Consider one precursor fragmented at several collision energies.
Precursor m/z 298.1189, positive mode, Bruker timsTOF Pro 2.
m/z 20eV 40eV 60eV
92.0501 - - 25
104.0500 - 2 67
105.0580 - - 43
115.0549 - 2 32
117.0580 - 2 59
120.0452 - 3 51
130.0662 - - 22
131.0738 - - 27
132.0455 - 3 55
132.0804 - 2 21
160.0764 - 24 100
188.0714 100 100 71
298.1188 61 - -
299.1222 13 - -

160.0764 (C10H10NO+) becomes the base peak at high energy, while 188.0714 (C11H10NO2+) holds that role at low energy.
{"adduct": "[M+H]+", "fragments": "188.0714 C11H10NO2+, 160.0764 C10H10NO+, 132.0804 C9H10N+, 132.0455 C8H6NO+, 131.0738 C9H9N+, 130.0662 C9H8N+, 120.0452 C7H6NO+, 117.0580 C8H7N+", "formula": "C16H15N3O3", "smiles": "O=C(Nc1ncccc1O)c1ccc(N2CCCC2=O)cc1", "name": "N-(3-hydroxypyridin-2-yl)-4-(2-oxopyrrolidin-1-yl)benzamide"}
